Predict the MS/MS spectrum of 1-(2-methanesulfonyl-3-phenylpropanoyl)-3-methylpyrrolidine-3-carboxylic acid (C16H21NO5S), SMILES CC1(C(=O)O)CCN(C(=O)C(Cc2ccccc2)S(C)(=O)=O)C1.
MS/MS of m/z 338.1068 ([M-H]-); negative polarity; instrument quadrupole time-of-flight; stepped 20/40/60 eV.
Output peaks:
63.9632	45
78.9863	134
128.0715	999
183.0482	26
258.1141	170
338.1081	848
